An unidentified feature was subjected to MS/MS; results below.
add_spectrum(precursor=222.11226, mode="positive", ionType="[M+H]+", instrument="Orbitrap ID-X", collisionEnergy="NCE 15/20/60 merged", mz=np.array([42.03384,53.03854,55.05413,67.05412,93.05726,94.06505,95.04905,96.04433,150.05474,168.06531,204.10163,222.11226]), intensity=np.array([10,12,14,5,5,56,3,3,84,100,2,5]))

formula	C12H15NO3
smiles	Cc1cc(C)c(C(=O)O)c(OC2CCC2)n1
